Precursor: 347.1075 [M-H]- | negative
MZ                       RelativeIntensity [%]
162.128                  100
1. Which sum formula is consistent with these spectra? C17H20N2O4S
2. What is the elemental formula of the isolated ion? C17H19N2O4S-
3. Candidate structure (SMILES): CN(c1ccc(C(C)(C)C)cc1)S(=O)(=O)c1cc(C(=O)O)ccn1
4. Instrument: Bruker timsTOF Pro 2
5. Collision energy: 40 eV
6. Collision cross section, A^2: 181.1
